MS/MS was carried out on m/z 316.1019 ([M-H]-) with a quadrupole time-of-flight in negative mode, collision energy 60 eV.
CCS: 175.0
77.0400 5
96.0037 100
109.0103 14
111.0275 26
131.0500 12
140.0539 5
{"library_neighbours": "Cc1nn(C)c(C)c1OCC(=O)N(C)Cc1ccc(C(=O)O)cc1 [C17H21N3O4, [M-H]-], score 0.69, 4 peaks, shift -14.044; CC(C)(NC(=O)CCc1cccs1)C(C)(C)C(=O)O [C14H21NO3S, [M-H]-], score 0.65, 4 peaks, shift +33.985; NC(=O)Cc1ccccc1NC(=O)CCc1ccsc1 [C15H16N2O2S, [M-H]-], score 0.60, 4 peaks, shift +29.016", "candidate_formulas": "C7H15ClF3N9 (+0.2 ppm), C17H19NO3S (+1.9 ppm), C14H18ClF2N3O (-4.6 ppm); 49 CHNOPSFCl formulas within 10 ppm", "formula": "C17H19NO3S", "smiles": "CC(CNC(=O)CCc1ccc(C(=O)O)cc1)c1cccs1"}
